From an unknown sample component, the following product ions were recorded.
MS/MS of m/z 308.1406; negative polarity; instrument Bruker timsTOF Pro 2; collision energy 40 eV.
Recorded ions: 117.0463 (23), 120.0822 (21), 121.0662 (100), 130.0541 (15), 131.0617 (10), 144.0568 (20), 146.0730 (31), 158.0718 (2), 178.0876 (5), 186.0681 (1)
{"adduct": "[M-H]-", "formula": "C18H19N3O2", "groups": "amide; benzene ring; imidazole", "smiles": "c1ccc(C)c(OCC(=O)NCc2nc3ccccc3[nH]2)c1C"}
